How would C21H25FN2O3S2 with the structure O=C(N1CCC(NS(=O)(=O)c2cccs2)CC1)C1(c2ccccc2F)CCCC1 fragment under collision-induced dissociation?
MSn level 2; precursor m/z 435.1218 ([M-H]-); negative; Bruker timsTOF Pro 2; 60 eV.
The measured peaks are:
mz:64.971 | intensity:13 | annotation:HO2S-
mz:82.997 | intensity:100 | annotation:C4H3S-
mz:97.000 | intensity:6
mz:146.958 | intensity:88 | annotation:C4H3O2S2-
mz:161.969 | intensity:26 | annotation:C4H4NO2S2-
mz:186.093 | intensity:17 | annotation:C12H12NO-
mz:187.985 | intensity:88 | annotation:C6H6NO2S2-
mz:243.027 | intensity:39 | annotation:C9H11N2O2S2-
